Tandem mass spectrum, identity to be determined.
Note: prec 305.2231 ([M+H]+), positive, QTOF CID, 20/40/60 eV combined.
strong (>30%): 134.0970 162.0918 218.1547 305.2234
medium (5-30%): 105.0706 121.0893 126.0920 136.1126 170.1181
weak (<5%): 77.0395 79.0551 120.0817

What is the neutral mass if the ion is [M+H]+? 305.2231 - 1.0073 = 304.2158 Da.
Neutral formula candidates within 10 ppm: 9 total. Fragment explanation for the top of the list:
C11H28N8S +0.2 ppm, 18%
C18H28N2O2 +2.5 ppm, 100%
C13H29ClN6 +5.3 ppm, 53%
C11H25FN8O +7.5 ppm, 60%
Going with C18H28N2O2 here - most fragments fit it, +2.5 ppm off, RDBE 6.
Main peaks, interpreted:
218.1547 C14H20NO+, loss of morpholine (C4H9NO)
170.1181 C9H16NO2+, loss of C9H13N
162.0918 C10H12NO+, loss of C8H17NO
136.1126 C9H14N+, loss of C9H15NO2
134.0970 C9H12N+, loss of C9H17NO2
126.0920 C7H12NO+, loss of C11H17NO
121.0893 C8H11N+, loss of C10H18NO2
120.0817 C8H10N+, loss of C10H19NO2
105.0706 C8H9+, loss of C10H20N2O2
Pieces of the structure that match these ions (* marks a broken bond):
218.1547 *CCCCC(=O)N(C)c1cc(C)cc(C)c1
170.1181 *C(=O)CCCCN1CCOCC1
162.0918 *C(=O)N(C)c1cc(C)cc(C)c1
136.1126 *N(C)c1cc(C)cc(C)c1
The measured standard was N-(3,5-dimethylphenyl)-N-methyl-5-(morpholin-4-yl)pentanamide (C18H28N2O2), SMILES C1CN(CCCCC(=O)N(C)c2cc(C)cc(C)c2)CCO1.
